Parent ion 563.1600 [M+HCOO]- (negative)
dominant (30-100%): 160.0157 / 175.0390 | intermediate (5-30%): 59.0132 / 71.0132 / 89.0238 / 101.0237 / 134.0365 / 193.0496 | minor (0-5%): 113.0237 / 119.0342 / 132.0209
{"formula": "C22H30O14", "fragments": "175.0390 C10H7O3-, 160.0157 C9H4O3-, 59.0132 C2H3O2-", "class": "Cinnamic acids and derivatives / Hydroxycinnamic acids and derivatives", "np_class": "Shikimates and Phenylpropanoids / Phenylpropanoids (C6-C3) / Cinnamic acids and derivatives", "smiles": "COc1cc(C=CC(=O)OC2C(O)C(CO)OC2(CO)OC2OC(CO)C(O)C(O)C2O)ccc1O", "name": "Sibiricose A5", "reported_from": "Polygala tenuifolia, Polygala sibirica and 1 more", "instrument": "Orbitrap ID-X", "collision_energy": "60% (normalized)"}
